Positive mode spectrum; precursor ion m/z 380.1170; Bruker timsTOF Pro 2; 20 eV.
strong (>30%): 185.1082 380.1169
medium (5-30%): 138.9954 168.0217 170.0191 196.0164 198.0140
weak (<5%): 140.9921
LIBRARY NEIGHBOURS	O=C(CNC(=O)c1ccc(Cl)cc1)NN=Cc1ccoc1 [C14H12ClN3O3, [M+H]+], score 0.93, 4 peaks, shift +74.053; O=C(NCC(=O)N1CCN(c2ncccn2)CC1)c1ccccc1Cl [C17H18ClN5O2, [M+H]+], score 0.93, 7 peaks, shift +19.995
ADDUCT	[M+H]+
CANDIDATE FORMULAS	C21H18ClN3O2 (+2.6 ppm), C20H18N3O3P (+3.0 ppm), C12H19F5N3O3P (+3.4 ppm), C10H17F4N5O6 (-4.7 ppm), C13H21F4NO5S (+5.5 ppm); 122 CHNOPSFCl formulas within 10 ppm
FORMULA	C21H18ClN3O2
FRAGMENTS	196.0164 C9H7ClNO2+, 185.1082 C12H13N2+, 168.0217 C8H7ClNO+
SMILES	O=C(CNC(=O)c1cccc(Cl)c1)Nc1ccc(Cc2ccncc2)cc1
